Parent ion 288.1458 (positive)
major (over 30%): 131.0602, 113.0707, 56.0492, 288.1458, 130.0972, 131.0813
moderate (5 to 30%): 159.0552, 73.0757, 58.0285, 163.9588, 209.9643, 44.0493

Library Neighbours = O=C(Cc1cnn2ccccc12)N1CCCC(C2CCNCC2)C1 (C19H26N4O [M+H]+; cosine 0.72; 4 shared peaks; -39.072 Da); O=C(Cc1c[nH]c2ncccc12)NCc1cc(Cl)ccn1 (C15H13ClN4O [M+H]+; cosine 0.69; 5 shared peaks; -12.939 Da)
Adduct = [M+H]+
Candidate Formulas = C14H17N5O2 (+1.0 ppm), C8H23Cl2N7 (-2.4 ppm), C14H25NOS2 (+2.7 ppm), C11H18FN5O3 (-2.9 ppm), C12H22N3O3P (-4.7 ppm); 9 CHNOPSFCl formulas within 5 ppm
Formula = C14H17N5O2
Smiles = n1cc2ccc(CC(=O)N3CC(NC(=O)NC)C3)cc2[nH]1
Instrument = Orbitrap ID-X
Collision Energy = stepped or merged NCE 20/30/60
